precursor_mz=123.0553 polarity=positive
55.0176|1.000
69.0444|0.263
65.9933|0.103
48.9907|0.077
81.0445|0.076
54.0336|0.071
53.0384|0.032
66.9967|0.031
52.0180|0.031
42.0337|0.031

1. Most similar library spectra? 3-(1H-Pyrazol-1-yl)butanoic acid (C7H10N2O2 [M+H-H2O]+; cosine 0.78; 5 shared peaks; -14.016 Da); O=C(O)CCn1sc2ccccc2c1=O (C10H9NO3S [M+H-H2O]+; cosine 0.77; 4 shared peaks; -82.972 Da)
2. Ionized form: [M+H-H2O]+
3. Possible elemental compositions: C6H8N2O2 (+0.1 ppm)
4. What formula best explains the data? C6H8N2O2
5. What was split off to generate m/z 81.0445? C2H2O
6. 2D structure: O=C(O)CCn1cccn1
7. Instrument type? Orbitrap ID-X
8. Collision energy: NCE 60%
